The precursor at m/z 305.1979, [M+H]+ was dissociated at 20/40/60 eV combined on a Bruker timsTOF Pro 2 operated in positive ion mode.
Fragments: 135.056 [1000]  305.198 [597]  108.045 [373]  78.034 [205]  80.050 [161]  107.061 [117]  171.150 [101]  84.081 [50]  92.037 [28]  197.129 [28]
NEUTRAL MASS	304.1899
PRECURSOR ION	C16H25N4O2+
FRAGMENTS	135.056 C7H7N2O+; 108.045 C6H6NO+; 78.034 C5H4N+
FORMULA	C16H24N4O2
RDBE	7
GROUPS	amide, aniline nitrogen, pyridine, pyrrolidine
SMILES	CNc1ncccc1C(=O)N1CC(C)C(NC(=O)C(C)C)C1
